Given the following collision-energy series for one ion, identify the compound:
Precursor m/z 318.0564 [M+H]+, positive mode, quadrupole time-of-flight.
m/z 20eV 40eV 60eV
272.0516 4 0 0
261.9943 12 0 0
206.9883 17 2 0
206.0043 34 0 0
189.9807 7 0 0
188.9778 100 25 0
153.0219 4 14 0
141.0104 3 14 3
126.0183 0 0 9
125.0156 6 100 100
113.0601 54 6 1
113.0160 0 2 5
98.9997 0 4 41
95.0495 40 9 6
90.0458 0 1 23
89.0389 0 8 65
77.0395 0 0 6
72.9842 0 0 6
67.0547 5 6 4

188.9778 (C7H6ClO2S+) dominates at low energy and 125.0156 (C7H6Cl+) at high energy.
1. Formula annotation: C13H16ClNO4S
2. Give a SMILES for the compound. c1(C)ccc(S(=O)(=O)NC(CC(=C)C)C(=O)O)c(Cl)c1
